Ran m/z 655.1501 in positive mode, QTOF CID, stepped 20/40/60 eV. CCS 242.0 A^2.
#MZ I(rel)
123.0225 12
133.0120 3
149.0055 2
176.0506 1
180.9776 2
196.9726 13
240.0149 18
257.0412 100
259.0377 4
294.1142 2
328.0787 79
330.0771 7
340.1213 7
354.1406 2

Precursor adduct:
[2M+H]+
Which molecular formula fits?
C13H17N3O3S2
Which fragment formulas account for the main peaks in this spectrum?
328.0787 C13H18N3O3S2+; 257.0412 C10H13N2O2S2+; 240.0149 C10H10NO2S2+; 196.9726 C8H5O2S2+; 123.0225 C2H7N2O2S+
Number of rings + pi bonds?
7
Q: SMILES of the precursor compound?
CCNC(=O)NCCNS(=O)(=O)c1csc2ccccc12
Common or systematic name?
1-[2-(1-benzothiophene-3-sulfonamido)ethyl]-3-ethylurea
